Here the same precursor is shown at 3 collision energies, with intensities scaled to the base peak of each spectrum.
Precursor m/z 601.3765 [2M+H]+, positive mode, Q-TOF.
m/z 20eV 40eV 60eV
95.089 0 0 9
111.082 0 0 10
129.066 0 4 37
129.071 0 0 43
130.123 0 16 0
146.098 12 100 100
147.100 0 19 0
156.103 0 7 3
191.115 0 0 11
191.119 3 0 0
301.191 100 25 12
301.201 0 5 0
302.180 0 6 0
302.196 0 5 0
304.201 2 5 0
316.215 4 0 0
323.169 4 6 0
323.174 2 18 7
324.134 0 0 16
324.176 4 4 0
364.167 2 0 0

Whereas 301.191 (C18H25N2O2+) is the most intense fragment under gentle conditions, 146.098 (C10H12N+) prevails under harsh ones.
fragments	301.191 C18H25N2O2+, 146.098 C10H12N+, 130.123 C7H16NO+, 129.071 C10H9+, 129.066 C5H9N2O2+
formula	C18H24N2O2
smiles	C12Cc3ccccc3C1C2NC(=O)NCCC1CCCCO1
name	3-{1H,1aH,6H,6aH-cyclopropa[a]inden-1-yl}-1-[2-(oxan-2-yl)ethyl]urea
